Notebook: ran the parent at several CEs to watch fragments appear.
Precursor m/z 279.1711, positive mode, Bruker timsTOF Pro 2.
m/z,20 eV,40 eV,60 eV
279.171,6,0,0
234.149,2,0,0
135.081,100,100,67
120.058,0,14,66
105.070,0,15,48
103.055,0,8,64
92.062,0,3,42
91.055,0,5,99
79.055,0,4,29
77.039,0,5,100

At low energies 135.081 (C9H11O+) dominates the spectrum; 77.039 (C6H5+) does so at high energies.
ADDUCT	[M+H]+
FRAGMENTS	135.081 C9H11O+, 120.058 C8H8O+, 105.070 C8H9+, 103.055 C8H7+, 92.062 C7H8+, 91.055 C7H7+, 79.055 C6H7+, 77.039 C6H5+
FORMULA	C15H22N2O3
SMILES	COc1cc(CN2CCOC(C)C2C(N)=O)ccc1C
